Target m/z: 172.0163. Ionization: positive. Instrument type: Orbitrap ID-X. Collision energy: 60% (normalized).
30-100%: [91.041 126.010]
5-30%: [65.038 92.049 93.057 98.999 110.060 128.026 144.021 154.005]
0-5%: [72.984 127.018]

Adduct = [M+H]+
Neutral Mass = 171.0087
Candidate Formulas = C7H6ClNO2 (+1.9 ppm), C6H6NO3P (+2.9 ppm), C4H7ClFNO3 (-4.8 ppm)
Formula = C7H6ClNO2
Rdbe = 5
Smiles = n1cc(Cl)c(C)c(C(=O)O)c1
Name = 5-Chloro-4-methylnicotinic acid
